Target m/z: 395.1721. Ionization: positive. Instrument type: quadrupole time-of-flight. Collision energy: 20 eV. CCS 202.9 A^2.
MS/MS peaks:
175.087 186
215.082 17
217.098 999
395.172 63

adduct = [M+H]+
formula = C21H22N4O4
precursor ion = C21H23N4O4+
fragments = 217.098 C12H13N2O2+, 175.087 C10H11N2O+
smiles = CCn1c(=O)n(CCC(=O)Nc2ccc3c(c2)NC(=O)C(C)O3)c2ccccc21
